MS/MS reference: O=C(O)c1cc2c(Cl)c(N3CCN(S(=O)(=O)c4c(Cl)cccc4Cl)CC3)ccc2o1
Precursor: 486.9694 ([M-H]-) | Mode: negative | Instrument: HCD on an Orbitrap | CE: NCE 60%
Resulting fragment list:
178.0062   100
144.9614   85
192.0219   30
98.9308   19
174.9623   17
111.0003   12
142.0296   8
205.0170   7
233.0484   5
170.0611   5
179.0139   4
164.0036   4
